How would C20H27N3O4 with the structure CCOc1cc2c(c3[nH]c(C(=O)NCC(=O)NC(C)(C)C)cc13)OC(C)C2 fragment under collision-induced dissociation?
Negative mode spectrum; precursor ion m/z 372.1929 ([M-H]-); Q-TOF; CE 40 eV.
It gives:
172.041	7 [C10H6NO2-];
187.064	9 [C11H9NO2-];
229.062	12 [C12H9N2O3-];
245.117	15;
301.107	11 [C15H15N3O4-];
328.130	100 [C17H18N3O4-];
342.146	19 [C18H20N3O4-];
343.153	66 [C18H21N3O4-]
CCS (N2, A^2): 210.2
